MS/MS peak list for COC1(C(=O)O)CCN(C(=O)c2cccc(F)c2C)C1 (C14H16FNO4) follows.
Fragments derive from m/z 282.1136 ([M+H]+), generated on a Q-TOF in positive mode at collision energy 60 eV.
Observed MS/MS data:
Peak,Product m/z,intensity (%)
1,83.029,36
2,109.045,100
3,137.040,5
